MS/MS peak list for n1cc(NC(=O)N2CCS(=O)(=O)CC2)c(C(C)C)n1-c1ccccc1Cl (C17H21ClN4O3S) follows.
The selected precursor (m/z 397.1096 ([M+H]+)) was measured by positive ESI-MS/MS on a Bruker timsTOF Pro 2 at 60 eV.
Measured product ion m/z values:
130.0528|14
138.0111|39
157.0635|12
158.0480|25
165.0223|25
169.0769|51 "C11H9N2+"
177.0220|20 "C9H6ClN2+"
183.0925|18 "C12H11N2+"
184.0950|17
185.0602|34
192.0394|15
212.0826|19 "C12H10N3O+"
219.0675|19
220.0283|100 "C10H7ClN3O+"
246.0442|18 "C12H9ClN3O+"
262.0749|29 "C13H13ClN3O+"
Ion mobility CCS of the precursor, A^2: 195.5
